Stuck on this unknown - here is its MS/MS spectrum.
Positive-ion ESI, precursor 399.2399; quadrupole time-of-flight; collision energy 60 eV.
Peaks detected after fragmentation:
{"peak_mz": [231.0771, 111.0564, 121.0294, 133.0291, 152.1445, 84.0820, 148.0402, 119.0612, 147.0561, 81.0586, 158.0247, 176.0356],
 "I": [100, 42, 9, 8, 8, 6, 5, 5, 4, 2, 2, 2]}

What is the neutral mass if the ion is [M+H]+? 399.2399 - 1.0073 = 398.2326 Da.
Only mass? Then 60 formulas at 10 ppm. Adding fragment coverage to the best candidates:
C15H30N10OS +0.4 ppm, 100%
C22H30N4O3 +2.1 ppm, 100%
C17H31ClN8O +4.2 ppm, 100%
C16H31N8O2P +4.7 ppm, 99%
Tie-break: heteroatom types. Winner C22H30N4O3 (+2.1 ppm, RDBE 10); runner-up C15H30N10OS needs more element kinds.
Fragment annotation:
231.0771 C12H11N2O3+, loss of C10H20N2
152.1445 C10H18N+, loss of C12H13N3O3
148.0402 C8H6NO2+, loss of C14H25N3O
133.0291 C8H5O2+, loss of C14H26N4O
121.0294 C7H5O2+, loss of C15H26N4O
111.0564 C5H7N2O+, loss of C17H24N2O2
84.0820 C5H10N+, loss of C17H21N3O3; tetrahydropyridinium (piperidine type)
Fragment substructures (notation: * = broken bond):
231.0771 *C(=O)c1ccc(OCc2noc(CC)n2)cc1
152.1445 *C1CCN(C2CCCC2)CC1
148.0402 *COc1ccc(C(=O)N*)cc1
133.0291 *COc1ccc(C(*)=O)cc1
Compound: CCc1nc(COc2ccc(C(=O)NC3CCN(C4CCCC4)CC3)cc2)no1; Formula: C22H30N4O3
